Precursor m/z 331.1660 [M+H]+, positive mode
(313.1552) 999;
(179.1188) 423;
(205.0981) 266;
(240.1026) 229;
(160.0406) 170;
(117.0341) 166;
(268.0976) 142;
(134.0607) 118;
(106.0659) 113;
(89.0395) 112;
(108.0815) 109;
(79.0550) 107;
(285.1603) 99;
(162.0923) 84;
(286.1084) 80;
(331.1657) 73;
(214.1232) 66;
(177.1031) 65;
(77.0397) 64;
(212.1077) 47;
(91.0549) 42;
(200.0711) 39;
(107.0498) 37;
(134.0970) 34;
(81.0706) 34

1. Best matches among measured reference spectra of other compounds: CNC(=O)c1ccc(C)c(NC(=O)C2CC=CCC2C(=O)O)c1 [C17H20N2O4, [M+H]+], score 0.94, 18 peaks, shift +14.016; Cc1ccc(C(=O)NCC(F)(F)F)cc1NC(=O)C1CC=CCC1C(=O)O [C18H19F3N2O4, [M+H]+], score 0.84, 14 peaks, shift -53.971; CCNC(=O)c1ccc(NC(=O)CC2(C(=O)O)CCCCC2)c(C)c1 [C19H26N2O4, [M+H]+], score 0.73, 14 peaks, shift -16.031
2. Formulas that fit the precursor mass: C11H28ClN4O3P (-0.1 ppm), C15H23FN2O5 (-1.1 ppm), C18H22N2O4 (+2.3 ppm), C13H23ClN6O2 (+4.9 ppm), C18H23ClN4 (-7.3 ppm); 48 CHNOPSFCl formulas within 10 ppm
3. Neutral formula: C18H22N2O4
4. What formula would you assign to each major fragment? 313.1552 C18H21N2O3+; 268.0976 C16H14NO3+; 240.1026 C15H14NO2+; 205.0981 C11H13N2O2+; 179.1188 C10H15N2O+; 160.0406 C9H6NO2+; 134.0607 C8H8NO+; 117.0341 C8H5O+
5. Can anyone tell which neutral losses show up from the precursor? H2O (water) to 313.1552
6. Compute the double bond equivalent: 9
7. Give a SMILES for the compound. CCNC(=O)c1ccc(C)c(NC(=O)C2CC=CCC2C(=O)O)c1
8. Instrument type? Bruker timsTOF Pro 2
9. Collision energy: 20/40/60 eV combined
10. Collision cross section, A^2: 182.5
